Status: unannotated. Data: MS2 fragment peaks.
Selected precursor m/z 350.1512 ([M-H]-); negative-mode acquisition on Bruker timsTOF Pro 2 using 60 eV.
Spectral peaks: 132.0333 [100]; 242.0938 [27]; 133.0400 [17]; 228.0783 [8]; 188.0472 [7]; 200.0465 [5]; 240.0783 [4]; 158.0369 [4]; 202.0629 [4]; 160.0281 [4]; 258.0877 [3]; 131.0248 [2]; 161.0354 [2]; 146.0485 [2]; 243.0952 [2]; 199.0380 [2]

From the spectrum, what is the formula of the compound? C20H21N3O3
In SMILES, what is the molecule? O=C(c1ccc2[nH]c(=O)[nH]c2c1)N1CCCC1(CO)Cc1ccccc1
